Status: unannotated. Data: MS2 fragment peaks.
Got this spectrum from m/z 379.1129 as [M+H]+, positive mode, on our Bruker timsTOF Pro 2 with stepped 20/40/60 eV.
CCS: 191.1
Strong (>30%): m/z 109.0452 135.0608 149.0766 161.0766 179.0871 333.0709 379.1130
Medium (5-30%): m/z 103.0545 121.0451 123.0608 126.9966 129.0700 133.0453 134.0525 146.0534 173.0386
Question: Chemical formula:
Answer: C18H19FN2O4S
Question: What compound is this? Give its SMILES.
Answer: CCOC(=O)c1csc(NC(=O)C2(c3cccc(F)c3)CCOCC2)n1
